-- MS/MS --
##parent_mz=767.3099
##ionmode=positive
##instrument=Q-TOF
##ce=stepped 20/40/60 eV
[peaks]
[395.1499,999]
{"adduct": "[2M+Na]+", "neutral_mass": "372.1598", "formula": "C19H21FN4O3"}
